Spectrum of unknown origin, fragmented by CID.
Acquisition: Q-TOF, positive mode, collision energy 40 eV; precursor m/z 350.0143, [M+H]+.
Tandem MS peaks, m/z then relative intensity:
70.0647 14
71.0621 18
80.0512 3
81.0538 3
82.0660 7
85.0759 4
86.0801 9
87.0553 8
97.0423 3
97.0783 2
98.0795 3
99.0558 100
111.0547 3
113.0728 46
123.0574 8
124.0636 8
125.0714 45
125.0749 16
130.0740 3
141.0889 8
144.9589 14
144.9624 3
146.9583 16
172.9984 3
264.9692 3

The [M+H]+ assignment implies a neutral mass of 350.0143 - 1.0073 = 349.0070 Da.
formula_candidates=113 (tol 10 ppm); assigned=C12H13Cl2N3O3S; error=+4.5 ppm; rdbe=7
Annotated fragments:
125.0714 C6H9N2O+, loss of C6H5Cl2NO2S
113.0728 C5H9N2O+, loss of C7H5Cl2NO2S
99.0558 C4H7N2O+, loss of C8H7Cl2NO2S
87.0553 C3H7N2O+, loss of C9H7Cl2NO2S
85.0759 C4H9N2+, loss of C8H5Cl2NO3S
82.0660 C5H8N+, loss of C7H6Cl2N2O3S
71.0621 C3H7N2+, loss of C9H7Cl2NO3S
70.0647 C4H8N+, loss of C8H6Cl2N2O3S
Solution: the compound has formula C12H13Cl2N3O3S and SMILES O=C1NCCN1C1CN(S(=O)(=O)c2cccc(Cl)c2Cl)C1.
